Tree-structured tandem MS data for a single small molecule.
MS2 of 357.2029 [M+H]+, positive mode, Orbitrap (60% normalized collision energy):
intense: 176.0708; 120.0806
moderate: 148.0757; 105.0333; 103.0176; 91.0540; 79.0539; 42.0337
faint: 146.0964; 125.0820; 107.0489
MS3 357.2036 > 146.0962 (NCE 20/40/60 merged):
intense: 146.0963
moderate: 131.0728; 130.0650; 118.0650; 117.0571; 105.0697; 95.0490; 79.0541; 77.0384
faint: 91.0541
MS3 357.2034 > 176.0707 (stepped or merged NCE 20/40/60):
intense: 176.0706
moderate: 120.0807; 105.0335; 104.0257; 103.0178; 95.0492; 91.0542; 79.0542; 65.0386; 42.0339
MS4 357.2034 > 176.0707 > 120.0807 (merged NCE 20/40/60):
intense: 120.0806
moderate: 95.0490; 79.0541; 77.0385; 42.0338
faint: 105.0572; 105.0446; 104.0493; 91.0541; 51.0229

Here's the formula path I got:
C18H25N6O2+ -(C8H13N5O2)-> C10H12N+
C18H25N6O2+ -(C8H15N5)-> C10H10NO2+ -(C2O2)-> C8H10N+
Q: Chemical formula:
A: C18H24N6O2
Q: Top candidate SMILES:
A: CN(C)C(=O)c1ccc(C(=O)N2CCC(c3nc(N)n(C)n3)CC2)cc1
